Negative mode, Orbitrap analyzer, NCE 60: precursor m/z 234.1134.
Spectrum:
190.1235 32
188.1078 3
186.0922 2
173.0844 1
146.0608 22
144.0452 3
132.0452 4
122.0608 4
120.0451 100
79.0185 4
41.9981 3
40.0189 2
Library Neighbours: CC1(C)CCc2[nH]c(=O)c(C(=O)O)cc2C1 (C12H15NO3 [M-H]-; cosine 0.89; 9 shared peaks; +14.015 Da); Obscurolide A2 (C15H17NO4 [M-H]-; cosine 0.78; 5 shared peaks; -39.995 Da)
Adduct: [M-H]-
Neutral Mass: 235.1208
Candidate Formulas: C13H17NO3 (-0.7 ppm), C6H17N7OS (-3.6 ppm), C7H18N5O2P (+3.7 ppm); 5 CHNOPSFCl formulas within 5 ppm
Formula: C13H17NO3
Precursor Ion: C13H16NO3-
Fragments: 190.1235 C12H16NO-; 146.0608 C9H8NO-; 120.0451 C7H6NO-
Smiles: CC(C)C1CCc2[nH]c(=O)c(C(=O)O)cc2C1
